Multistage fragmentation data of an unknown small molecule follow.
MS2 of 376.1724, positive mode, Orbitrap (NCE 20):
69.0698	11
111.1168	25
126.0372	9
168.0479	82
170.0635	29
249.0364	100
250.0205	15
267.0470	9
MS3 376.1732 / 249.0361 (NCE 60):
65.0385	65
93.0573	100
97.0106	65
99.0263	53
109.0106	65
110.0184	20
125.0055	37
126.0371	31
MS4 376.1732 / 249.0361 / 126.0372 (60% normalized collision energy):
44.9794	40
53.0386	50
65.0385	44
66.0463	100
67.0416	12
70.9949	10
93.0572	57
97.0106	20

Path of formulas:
C16H30N3O3S2+, minus C8H17N gives C8H13N2O3S2+, minus C2H5NO3S gives C6H8NS+
- Precursor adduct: [M+NH4]+
- Elemental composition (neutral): C16H26N2O3S2
- Resolved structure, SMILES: CC(=O)NCCc1ccc(S(=O)(=O)NC2CCCCCCC2)s1
